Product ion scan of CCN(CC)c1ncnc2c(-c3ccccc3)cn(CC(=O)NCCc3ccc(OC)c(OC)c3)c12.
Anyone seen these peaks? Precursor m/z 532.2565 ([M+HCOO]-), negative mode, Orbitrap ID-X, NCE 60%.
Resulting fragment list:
• 44.9976; 21
• 206.0714; 31 = C13H8N3-
• 208.0870; 74 = C13H10N3-
• 237.1132; 22
• 251.1292; 8
• 265.1447; 100
